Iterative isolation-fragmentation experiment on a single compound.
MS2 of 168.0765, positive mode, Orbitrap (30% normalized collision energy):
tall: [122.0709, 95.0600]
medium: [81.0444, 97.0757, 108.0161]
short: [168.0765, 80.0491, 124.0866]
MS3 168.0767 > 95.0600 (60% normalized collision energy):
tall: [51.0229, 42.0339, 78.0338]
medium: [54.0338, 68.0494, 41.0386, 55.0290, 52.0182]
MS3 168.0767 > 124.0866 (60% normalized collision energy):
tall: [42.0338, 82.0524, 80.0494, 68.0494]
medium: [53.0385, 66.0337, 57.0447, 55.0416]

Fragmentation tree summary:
C7H10N3O2+ -(C2H3NO2)-> C5H7N2+
C7H10N3O2+ -(CO2)-> C6H10N3+
adduct: [M+H]+
formula: C7H9N3O2
smiles: CNc1nc(C)cc(C(=O)O)n1
